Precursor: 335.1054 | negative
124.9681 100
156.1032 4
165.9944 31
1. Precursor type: [M-H]-
2. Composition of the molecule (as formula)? C14H19F3N2O2S
3. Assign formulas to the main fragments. 165.9944 C5H3F3NS-, 156.1032 C8H14NO2-
4. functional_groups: carboxylic acid; tertiary amine; piperidine; thiazole; trifluoromethyl
5. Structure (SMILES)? Cc1nc(C(F)(F)F)c(CN2C(C)CCC(C(=O)O)C2C)s1
6. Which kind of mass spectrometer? Bruker timsTOF Pro 2
7. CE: 40 eV
8. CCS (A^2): 176.8
